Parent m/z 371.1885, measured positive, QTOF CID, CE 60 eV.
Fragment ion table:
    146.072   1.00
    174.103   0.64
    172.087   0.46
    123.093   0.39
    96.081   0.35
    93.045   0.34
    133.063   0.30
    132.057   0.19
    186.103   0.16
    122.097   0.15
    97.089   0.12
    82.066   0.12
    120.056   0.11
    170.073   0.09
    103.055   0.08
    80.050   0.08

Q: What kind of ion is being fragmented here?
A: [M+H]+
Q: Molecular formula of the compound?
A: C20H23FN4O2
Q: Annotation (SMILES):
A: OC(COc1ccc(F)cc1)CN1CCCC(c2nnc3ccccn23)C1
